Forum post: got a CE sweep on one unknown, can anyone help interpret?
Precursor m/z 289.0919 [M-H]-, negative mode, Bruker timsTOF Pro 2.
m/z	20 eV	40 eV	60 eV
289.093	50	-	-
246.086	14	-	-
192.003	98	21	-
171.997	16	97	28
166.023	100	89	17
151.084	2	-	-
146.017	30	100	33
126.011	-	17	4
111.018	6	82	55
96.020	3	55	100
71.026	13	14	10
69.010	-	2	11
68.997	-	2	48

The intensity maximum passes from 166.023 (C4H3F3N3O-) at low energy to 96.020 (C3H2N3O-) at high energy.
- Identify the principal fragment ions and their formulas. 192.003 C5HF3N3O2-; 171.997 C5F2N3O2-; 166.023 C4H3F3N3O-; 146.017 C4H2F2N3O-; 126.011 C4HFN3O-; 111.018 C2H2F3N2-; 96.020 C3H2N3O-; 71.026 C2H3N2O-
- Molecular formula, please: C11H13F3N4O2
- Predicted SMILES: C1=CCC(C)(NC(=O)NCc2nc(C(F)(F)F)no2)C1
